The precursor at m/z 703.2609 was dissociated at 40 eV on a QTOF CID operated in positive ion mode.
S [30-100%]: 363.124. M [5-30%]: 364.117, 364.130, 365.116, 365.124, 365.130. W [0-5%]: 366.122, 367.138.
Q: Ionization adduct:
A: [2M+Na]+
Q: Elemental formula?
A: C17H22ClFN2O2
